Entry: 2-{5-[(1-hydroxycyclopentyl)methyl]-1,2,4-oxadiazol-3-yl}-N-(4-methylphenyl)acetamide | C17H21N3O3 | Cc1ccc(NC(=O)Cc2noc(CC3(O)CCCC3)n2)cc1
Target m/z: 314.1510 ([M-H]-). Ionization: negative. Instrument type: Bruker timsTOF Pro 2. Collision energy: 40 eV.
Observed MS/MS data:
106.067|0.525 [C7H8N-] / 131.061|0.095 [C8H7N2-] / 167.081|0.046 / 167.088|0.041 /
188.083|1.000 [C10H10N3O-]
